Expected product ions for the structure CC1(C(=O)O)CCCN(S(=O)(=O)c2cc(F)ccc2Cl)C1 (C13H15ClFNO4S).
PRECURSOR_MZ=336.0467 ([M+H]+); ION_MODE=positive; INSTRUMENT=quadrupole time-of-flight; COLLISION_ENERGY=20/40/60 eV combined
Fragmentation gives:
Intense (over 30%): 290.043 | Moderate (5 to 30%): 96.081 / 128.991 / 156.997 / 192.953 | Faint (up to 5%): 82.065 / 108.984 / 176.958 / 194.968
